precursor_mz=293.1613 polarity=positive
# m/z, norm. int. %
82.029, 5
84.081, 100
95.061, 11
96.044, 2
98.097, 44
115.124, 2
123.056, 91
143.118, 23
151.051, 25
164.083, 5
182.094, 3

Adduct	[M+H]+
Candidate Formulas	C14H20N4O3 (+1.7 ppm), C13H25ClN2O3 (-4.6 ppm), C8H21N8O2P (+5.2 ppm), C11H24N4O3S (-9.9 ppm); 14 CHNOPSFCl formulas within 10 ppm
Formula	C14H20N4O3
Rdbe	7
Smiles	Cc1nc(C(=O)N(C)C2CCCCNC2=O)c(=O)[nH]c1C
Instrument	Bruker timsTOF Pro 2
Collision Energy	40 eV
Ccs	166.3
